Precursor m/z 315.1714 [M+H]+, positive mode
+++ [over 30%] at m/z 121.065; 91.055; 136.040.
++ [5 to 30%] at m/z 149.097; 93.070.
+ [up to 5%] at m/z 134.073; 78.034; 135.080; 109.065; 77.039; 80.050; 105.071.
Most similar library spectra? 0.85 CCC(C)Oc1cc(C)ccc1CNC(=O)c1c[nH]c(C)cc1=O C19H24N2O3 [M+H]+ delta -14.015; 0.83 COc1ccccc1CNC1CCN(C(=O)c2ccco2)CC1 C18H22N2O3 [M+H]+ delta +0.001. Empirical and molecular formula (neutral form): C18H22N2O3. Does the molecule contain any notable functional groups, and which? amide, methoxy, benzene ring, pyridine. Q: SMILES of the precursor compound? c1(CC(C)N(C)C(=O)c2cccnc2OC)ccccc1OC. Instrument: Bruker timsTOF Pro 2. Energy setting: 40 eV. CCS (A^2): 165.9.
